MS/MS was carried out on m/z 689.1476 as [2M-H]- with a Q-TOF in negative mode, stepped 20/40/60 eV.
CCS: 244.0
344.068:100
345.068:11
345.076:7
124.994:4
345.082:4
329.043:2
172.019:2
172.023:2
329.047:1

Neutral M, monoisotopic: 345.0759. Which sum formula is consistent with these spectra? C14H14F3N3O2S.
